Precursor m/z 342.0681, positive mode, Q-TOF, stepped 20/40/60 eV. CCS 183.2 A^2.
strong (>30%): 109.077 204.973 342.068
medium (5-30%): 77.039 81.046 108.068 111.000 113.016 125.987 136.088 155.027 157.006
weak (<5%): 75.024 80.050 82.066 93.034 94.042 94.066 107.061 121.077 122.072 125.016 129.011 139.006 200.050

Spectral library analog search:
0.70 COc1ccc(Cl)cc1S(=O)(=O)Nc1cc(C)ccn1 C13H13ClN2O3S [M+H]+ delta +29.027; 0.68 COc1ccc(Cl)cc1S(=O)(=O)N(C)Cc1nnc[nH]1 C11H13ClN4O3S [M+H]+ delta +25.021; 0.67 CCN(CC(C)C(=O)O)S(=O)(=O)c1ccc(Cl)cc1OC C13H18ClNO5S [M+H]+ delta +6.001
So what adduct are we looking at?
[M+H]+
Anyone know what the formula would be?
C14H16ClN3O3S
Formula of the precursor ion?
C14H17ClN3O3S+
Signature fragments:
125.016 = chlorobenzyl, 77.039 = phenyl
IHD?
8
Proposed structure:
C1c2c[nH]nc2C(C)CN1S(=O)(=O)c1ccc(Cl)cc1OC
